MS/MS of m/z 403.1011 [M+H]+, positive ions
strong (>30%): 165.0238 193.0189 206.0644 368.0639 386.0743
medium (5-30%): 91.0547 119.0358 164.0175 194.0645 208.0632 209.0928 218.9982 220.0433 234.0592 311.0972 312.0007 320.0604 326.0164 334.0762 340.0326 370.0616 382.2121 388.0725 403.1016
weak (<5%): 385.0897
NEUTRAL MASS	402.0933
CANDIDATE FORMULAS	C11H24Cl2N8S2 (-1.0 ppm), C17H18N6O2S2 (+1.4 ppm), C13H18N6O7S (-4.8 ppm), C12H16FN8O5P (-6.7 ppm), C14H20ClN6O4P (-8.4 ppm); 218 CHNOPSFCl formulas within 10 ppm
FORMULA	C17H18N6O2S2
PRECURSOR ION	C17H19N6O2S2+
NEUTRAL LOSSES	H3N (ammonia) to 386.0743
SMILES	CC1CCc2c(sc(NC(=O)CSc3ncnc4[nH]cnc34)c2C(N)=O)C1
NAME	6-methyl-2-[2-(9H-purin-6-ylsulfanyl)acetamido]-4,5,6,7-tetrahydro-1-benzothiophene-3-carboxamide
INSTRUMENT	Bruker timsTOF Pro 2
COLLISION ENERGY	20/40/60 eV combined
CCS	199.2
